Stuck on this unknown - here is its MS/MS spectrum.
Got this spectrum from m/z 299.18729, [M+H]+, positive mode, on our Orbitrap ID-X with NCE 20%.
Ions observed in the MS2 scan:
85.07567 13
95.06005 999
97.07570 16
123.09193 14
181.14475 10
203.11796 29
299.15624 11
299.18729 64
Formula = C17H22N4O
Smiles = Cn1nccc1CN1CCN(C(=O)Cc2ccccc2)CC1
